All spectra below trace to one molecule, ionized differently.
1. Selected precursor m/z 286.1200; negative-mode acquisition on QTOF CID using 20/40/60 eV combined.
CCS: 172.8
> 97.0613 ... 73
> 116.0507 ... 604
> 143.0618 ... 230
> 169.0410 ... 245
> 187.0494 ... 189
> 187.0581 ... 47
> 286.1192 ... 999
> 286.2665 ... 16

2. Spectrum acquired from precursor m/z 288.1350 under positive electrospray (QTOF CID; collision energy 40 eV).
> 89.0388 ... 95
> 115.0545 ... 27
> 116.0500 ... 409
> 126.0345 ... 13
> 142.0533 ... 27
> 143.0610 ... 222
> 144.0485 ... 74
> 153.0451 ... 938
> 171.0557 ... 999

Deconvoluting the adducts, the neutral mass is 287.1273 from 286.1200 as [M-H]-, 287.1277 from 288.1350 as [M+H]+.
State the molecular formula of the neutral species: C15H17N3O3. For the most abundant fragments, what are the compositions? from the [M+H]+ precursor, 171.0557 C10H7N2O+; 153.0451 C10H5N2+; 143.0610 C9H7N2+; 116.0500 C8H6N+; 89.0388 C7H5+. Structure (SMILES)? O=C(c1ccccc1-c1cn[nH]c1)N1CCOC(CO)C1. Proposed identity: {4-[2-(1H-pyrazol-4-yl)benzoyl]morpholin-2-yl}methanol.
